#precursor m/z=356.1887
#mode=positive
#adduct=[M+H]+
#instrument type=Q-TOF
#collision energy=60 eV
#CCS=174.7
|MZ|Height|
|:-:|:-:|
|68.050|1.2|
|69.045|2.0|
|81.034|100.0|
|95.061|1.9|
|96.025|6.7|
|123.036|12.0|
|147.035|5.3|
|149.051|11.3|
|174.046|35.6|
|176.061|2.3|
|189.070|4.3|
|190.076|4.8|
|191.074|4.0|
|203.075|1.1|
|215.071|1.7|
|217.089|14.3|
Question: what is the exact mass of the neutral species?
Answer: 355.1808
Question: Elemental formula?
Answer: C19H22FN5O
Question: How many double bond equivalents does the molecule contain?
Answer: 11
Question: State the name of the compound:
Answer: 2-(5-fluoropyridin-2-yl)-N-(2-{[(furan-2-yl)methyl](propan-2-yl)amino}ethyl)pyrimidin-4-amine
Question: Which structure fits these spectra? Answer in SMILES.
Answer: CC(C)N(CCNc1ccnc(-c2ccc(F)cn2)n1)Cc1ccco1
